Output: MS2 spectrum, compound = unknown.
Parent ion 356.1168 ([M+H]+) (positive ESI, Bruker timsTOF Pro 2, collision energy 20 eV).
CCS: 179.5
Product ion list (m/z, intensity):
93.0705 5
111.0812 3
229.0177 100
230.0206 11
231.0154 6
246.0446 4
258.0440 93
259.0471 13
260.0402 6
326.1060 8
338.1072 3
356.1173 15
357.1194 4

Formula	C16H21NO6S
Groups	carboxylic acid, methoxy, sulfonamide, benzene ring, piperidine
Smiles	COc1ccc(CC(=O)O)cc1S(=O)(=O)N1CCC2(CCO2)CC1
